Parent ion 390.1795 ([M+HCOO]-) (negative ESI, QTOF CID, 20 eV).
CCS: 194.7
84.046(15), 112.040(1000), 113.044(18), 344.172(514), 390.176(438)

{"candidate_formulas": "C17H23N5O3 (+3.5 ppm), C17H31NO2S2 (+4.9 ppm), C14H27ClF3N3O (+5.3 ppm), C12H29F2N5S2 (-5.6 ppm); 37 CHNOPSFCl formulas within 10 ppm", "formula": "C17H23N5O3", "precursor_ion": "C18H24N5O5-", "neutral_losses": "CH2O2 (formic acid from the adduct) to 344.172", "groups": "amide, lactam, pyrazole", "smiles": "CNC(=O)C1CC(=O)N(C2CN(C(=O)c3cnn(CC4CC4)c3)C2)C1"}
